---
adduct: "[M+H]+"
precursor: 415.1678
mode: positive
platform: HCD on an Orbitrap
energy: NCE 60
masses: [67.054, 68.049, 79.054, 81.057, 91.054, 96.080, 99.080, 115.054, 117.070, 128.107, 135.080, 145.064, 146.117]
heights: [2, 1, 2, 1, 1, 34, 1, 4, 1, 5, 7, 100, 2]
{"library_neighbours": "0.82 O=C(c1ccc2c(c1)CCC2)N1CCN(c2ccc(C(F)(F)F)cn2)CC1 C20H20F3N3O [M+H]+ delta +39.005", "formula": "C22H26N2O4S", "smiles": "COCC1(O)CCN(C(=O)c2ccsc2NC(=O)c2ccc3c(c2)CCC3)CC1"}
